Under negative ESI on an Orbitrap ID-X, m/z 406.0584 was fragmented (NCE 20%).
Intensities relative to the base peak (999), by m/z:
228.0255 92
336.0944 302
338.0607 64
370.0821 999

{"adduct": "[M+Cl]-", "candidate_formulas": "C14H15F6N3S (-0.2 ppm), C20H16F2NO2P (+0.9 ppm), C9H20ClF2N3O8 (-4.6 ppm), C12H15FN7O4P (-4.6 ppm); 65 CHNOPSFCl formulas within 5 ppm", "formula": "C14H15F6N3S", "smiles": "FC(F)(F)c1cc(NC(=S)NCC2CCCN2)cc(C(F)(F)F)c1"}
